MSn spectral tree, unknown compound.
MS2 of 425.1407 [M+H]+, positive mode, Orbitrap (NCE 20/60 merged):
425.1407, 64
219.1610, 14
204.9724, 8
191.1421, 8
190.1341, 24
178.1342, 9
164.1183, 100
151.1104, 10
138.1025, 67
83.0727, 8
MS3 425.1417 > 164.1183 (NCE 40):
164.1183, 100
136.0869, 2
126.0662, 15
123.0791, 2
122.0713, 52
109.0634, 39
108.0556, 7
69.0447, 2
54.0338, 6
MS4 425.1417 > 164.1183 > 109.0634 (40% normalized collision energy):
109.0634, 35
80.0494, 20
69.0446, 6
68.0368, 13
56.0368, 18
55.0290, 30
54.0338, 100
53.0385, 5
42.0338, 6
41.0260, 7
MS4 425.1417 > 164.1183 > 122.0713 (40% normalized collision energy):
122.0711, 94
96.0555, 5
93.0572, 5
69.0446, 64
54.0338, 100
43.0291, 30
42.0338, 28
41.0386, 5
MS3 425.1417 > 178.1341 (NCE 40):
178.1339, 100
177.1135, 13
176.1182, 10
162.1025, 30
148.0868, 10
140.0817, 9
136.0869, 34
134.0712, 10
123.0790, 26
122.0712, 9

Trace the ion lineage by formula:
C19H26ClN4O3S+ -(C10H12ClNO3S)-> C9H14N3+ -(C4H7)-> C5H7N3+
C19H26ClN4O3S+ -(C10H12ClNO3S)-> C9H14N3+ -(C3H6)-> C6H8N3+
C19H26ClN4O3S+ -(C9H10ClNO3S)-> C10H16N3+
Q: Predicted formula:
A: C19H25ClN4O3S
Q: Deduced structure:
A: COc1ccc(S(=O)(=O)N2CCCC(c3nnc4n3CCCCC4)C2)cc1Cl
